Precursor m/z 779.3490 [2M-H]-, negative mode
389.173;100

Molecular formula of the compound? C19H21F3N6. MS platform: Bruker timsTOF Pro 2. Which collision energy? stepped 20/40/60 eV. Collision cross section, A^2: 273.4.
